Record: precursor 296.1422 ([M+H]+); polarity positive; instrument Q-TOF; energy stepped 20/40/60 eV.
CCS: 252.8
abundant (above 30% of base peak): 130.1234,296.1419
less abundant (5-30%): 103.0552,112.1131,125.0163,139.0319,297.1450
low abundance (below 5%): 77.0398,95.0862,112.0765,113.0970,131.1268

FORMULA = C16H22ClNO2
NAME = 3-(3-chlorophenyl)-1-[3-(3-hydroxypropyl)pyrrolidin-1-yl]propan-1-one
SMILES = O=C(CCc1cccc(Cl)c1)N1CCC(CCCO)C1
